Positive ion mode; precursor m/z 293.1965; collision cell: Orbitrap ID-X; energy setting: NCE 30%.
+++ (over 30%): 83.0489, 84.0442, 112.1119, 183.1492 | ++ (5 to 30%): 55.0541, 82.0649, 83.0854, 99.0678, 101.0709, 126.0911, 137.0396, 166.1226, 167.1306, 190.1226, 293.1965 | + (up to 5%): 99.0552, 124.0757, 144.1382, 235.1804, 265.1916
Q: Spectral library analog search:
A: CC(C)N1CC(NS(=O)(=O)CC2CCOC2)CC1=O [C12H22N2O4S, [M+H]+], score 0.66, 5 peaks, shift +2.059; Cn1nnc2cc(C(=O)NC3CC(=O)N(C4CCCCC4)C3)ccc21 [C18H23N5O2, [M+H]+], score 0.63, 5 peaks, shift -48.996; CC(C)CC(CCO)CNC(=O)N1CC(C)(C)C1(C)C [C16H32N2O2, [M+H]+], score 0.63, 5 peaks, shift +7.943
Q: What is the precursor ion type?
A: [M+H]+
Q: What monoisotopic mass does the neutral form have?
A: 292.1899
Q: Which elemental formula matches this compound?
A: C15H24N4O2
Q: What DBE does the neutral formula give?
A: 6
Q: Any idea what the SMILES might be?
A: O=C1C(n2cc(CCCO)nn2)CCN1C1CCCCC1
